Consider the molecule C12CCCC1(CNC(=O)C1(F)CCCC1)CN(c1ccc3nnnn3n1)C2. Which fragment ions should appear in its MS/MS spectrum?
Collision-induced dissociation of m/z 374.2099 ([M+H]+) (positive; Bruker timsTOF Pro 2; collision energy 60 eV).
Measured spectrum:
# DOMINANT [above 30% of base peak]
79.0549; 91.0547 [C7H7+]; 93.0704 [C7H9+]; 95.0496 [C6H7O+]; 145.0776; 146.0842; 187.1238
# INTERMEDIATE [5-30%]
77.0398; 80.0500 [C5H6N+]; 110.0972 [C7H12N+]; 120.0813 [C8H10N+]; 144.0805; 146.0976 [C7H13FNO+]; 158.0967; 159.0925; 160.1137; 173.1080; 203.1184 [C12H15N2O+]; 270.1465 [C13H16N7+]; 326.2091 [C17H24N7+]
Ion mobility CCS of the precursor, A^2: 190.2
